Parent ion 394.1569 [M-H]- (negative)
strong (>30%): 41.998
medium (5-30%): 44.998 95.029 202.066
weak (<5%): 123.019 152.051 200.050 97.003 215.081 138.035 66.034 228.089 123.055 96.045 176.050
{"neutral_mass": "395.1645", "formula": "C22H22FN3O3", "diagnostic_ions": "41.998 = cyanate", "rdbe": "13", "smiles": "Cc1ccc(CN2C(=O)NC3(CCCN(C(=O)c4cccc(F)c4)C3)C2=O)cc1", "instrument": "Orbitrap ID-X", "collision_energy": "NCE 60%"}
